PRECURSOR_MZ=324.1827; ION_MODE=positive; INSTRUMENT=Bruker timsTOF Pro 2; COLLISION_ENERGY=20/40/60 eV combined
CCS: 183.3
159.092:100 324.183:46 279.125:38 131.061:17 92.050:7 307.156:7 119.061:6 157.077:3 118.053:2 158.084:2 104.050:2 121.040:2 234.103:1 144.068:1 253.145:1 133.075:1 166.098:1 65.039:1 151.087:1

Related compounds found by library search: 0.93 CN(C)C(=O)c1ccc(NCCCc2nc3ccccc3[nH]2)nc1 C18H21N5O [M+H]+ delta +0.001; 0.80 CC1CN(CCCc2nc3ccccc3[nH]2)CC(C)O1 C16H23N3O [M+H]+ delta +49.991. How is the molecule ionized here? [M+H]+. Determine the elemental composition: C18H21N5O. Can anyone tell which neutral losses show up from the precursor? C2H7N (dimethylamine or ethylamine) to 279.125. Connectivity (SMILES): CCNC(=O)c1ccc(NCCCc2nc3ccccc3[nH]2)nc1. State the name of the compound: 6-{[3-(1H-1,3-benzodiazol-2-yl)propyl]amino}-N-ethylpyridine-3-carboxamide.
